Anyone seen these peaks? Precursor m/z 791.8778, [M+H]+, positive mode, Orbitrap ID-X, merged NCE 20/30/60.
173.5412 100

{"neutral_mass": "790.8698", "formula": "C18H24I3N3O8", "precursor_ion": "C18H25I3N3O8+", "rdbe": "7"}
